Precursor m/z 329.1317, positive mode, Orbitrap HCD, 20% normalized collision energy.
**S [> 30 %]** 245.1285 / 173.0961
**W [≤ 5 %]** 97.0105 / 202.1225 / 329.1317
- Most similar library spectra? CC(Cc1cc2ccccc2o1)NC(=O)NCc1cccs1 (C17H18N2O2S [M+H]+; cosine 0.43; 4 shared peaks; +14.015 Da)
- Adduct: [M+H]+
- Possible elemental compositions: C18H20N2O2S (-0.4 ppm), C12H19F3N2O5 (-0.6 ppm), C16H14F2N6 (-1.2 ppm), C15H24ClF3S (+1.5 ppm); 28 CHNOPSFCl formulas within 5 ppm
- Formula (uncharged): C18H20N2O2S
- Key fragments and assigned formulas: 245.1285 C14H17N2O2+; 173.0961 C12H13O+; 97.0105 C5H5S+
- Enter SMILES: Cc1cc2c(cc1C)C1CC(C)(O2)N(Cc2cccs2)C(=O)N1
